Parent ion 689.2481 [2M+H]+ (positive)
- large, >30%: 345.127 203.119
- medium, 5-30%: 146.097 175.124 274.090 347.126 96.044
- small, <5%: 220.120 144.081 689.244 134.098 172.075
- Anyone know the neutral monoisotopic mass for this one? 344.1195
- Provide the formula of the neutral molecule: C18H20N2O3S
- Structure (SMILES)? CN1CCC(Nc2cccc(CS(=O)(=O)c3ccccc3)c2)C1=O
- Instrument: Bruker timsTOF Pro 2
- Which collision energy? 20/40/60 eV combined
- Collision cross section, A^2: 255.0
